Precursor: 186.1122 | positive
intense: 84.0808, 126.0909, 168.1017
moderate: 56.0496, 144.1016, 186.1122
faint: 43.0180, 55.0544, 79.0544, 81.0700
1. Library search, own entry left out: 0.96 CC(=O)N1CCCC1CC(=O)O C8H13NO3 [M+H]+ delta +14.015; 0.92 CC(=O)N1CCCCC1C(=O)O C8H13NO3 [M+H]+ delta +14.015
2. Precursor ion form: [M+H]+
3. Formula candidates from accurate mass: C9H15NO3 (-1.5 ppm)
4. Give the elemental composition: C9H15NO3
5. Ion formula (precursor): C9H16NO3+
6. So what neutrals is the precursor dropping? H2O (water) to 168.1017, C2H4O2 (acetic acid) to 126.0909
7. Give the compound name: 1-Acetyl-2-piperidineacetic Acid
8. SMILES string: CC(=O)N1CCCCC1CC(=O)O
9. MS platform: Orbitrap ID-X
10. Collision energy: NCE 15/20/30/60 merged
